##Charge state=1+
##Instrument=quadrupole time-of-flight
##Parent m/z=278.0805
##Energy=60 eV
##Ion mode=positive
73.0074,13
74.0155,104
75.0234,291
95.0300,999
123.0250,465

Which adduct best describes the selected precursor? [M+H]+. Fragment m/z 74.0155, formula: C6H2+. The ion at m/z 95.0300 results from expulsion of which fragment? C9H7F2NO. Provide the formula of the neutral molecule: C12H11F4NO2. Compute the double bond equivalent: 6. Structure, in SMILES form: O=C(c1ccccc1F)N1CCC(O)(C(F)(F)F)C1. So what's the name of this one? 1-(2-fluorobenzoyl)-3-(trifluoromethyl)pyrrolidin-3-ol.
